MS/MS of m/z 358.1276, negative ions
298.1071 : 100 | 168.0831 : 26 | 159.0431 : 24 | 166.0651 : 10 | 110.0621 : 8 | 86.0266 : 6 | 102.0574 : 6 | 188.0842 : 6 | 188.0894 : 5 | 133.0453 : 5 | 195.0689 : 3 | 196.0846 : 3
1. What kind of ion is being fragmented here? [M-H]-
2. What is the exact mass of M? 359.1344
3. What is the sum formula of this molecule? C17H20F3NO4
4. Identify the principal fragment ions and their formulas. 298.1071 C15H15F3NO2-, 166.0651 C12H8N-, 159.0431 C8H6F3-
5. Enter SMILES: COC(C)(C(=O)O)C(=O)NC1CCCC1c1ccccc1C(F)(F)F
6. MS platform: Bruker timsTOF Pro 2
7. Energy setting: 40 eV
8. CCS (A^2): 177.0
